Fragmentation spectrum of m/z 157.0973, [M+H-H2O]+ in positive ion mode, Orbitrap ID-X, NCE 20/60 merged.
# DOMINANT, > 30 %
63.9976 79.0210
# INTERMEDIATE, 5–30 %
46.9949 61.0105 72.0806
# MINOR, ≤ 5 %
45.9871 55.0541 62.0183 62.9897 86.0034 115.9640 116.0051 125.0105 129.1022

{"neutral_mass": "174.1004", "precursor_ion": "C7H13N2O2+", "fragments": "72.0806 C4H10N+", "diagnostic_ions": "72.0806 = valine immonium", "formula": "C7H14N2O3", "rdbe": "2", "class": "Carboxylic acids and derivatives / Amino acids, peptides, and analogues", "groups": "carboxylic acid, amide, primary amine", "smiles": "CC(C)C(NC(=O)CN)C(=O)O", "name": "Glycyl-L-valine"}
